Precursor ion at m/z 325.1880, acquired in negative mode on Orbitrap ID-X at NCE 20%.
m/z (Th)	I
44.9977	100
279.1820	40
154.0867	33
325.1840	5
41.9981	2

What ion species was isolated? [M+HCOO]-
Neutral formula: C14H24N4O2
Substructure-indicative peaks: 41.9981 = cyanate
Report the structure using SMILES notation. C1CCCCC1(O)CNC(=O)Nc1cn(C)nc1CC
